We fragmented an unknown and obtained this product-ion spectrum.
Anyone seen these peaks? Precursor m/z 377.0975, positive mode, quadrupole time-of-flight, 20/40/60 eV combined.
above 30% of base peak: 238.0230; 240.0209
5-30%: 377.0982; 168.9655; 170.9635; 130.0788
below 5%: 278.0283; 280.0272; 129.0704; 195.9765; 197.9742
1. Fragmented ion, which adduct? [M+H]+
2. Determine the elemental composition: C17H21BrN4O
3. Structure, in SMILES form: Cc1cc(NC(=O)C(c2cccc(Br)c2)N2CCCC2)n(C)n1
